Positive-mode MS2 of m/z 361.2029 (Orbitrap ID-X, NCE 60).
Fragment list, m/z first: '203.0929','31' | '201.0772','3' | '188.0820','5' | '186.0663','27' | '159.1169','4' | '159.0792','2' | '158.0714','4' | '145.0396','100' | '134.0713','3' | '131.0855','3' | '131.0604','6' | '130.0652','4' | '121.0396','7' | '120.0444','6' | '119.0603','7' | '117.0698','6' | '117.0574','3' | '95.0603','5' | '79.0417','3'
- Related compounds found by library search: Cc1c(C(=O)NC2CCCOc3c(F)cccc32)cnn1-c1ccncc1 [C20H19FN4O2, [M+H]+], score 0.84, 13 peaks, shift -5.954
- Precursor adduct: [M+H]+
- Suggest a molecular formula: C22H24N4O
- Annotated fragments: 203.0929 C10H11N4O+, 186.0663 C10H8N3O+, 117.0698 C9H9+
- Structure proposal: Cc1c(C(=O)NC(C)c2ccc3c(c2)CCCC3)cnn1-c1ccncc1
